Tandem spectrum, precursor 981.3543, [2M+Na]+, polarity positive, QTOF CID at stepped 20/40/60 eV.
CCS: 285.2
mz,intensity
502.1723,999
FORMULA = C24H25F4N3O3
